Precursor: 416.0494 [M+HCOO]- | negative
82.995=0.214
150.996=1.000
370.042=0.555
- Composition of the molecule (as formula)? C16H13N5O2S2
- Key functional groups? amide; thiophene; pyrazole
- Identified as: 1-METHYL-N-({5-[3-(THIOPHEN-2-YL)-1,2,4-OXADIAZOL-5-YL]THIOPHEN-2-YL}METHYL)-1H-PYRAZOLE-5-CARBOXAMIDE
- 2D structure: Cn1nccc1C(=O)NCc1ccc(-c2nc(-c3cccs3)no2)s1
- Instrument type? Orbitrap ID-X
- Which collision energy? merged NCE 15/20/60
